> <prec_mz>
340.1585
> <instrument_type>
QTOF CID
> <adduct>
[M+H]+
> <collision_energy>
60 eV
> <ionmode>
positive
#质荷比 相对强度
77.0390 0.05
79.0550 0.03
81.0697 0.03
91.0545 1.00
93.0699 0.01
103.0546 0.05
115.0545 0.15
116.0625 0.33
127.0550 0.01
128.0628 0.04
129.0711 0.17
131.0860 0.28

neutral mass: 339.1504
precursor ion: C17H26NO4S+
fragments: 131.0860 C10H11+; 116.0625 C9H8+; 91.0545 C7H7+
diagnostic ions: 91.0545 = benzyl/tropylium; 77.0390 = phenyl
formula: C17H25NO4S
rdbe: 6
groups: alcohol, sulfonamide, benzene ring
smiles: O=S(=O)(NCC1(CCO)CCOC1)c1ccc2c(c1)CCCC2
